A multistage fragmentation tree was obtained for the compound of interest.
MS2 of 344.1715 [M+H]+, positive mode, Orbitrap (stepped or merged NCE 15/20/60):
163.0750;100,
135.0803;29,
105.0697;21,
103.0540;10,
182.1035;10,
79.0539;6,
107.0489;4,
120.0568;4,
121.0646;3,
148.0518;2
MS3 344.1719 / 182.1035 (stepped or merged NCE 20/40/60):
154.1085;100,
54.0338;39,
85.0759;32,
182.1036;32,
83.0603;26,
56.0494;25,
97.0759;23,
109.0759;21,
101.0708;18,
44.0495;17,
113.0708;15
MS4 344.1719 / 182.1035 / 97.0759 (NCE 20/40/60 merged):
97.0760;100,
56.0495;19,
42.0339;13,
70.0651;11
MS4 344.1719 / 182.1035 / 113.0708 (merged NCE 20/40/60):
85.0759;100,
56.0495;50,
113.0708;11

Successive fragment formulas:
C17H22N5O3+, minus C10H10O2 gives C7H12N5O+, minus C2H3N3O gives C5H9N2+
C17H22N5O3+, minus C10H10O2 gives C7H12N5O+, minus C2H3N3 gives C5H9N2O+
Q: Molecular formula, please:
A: C17H21N5O3
Q: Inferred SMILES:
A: COc1ccc2c(c1)C(n1cc(CN3CCNC(=O)C3)nn1)CCO2
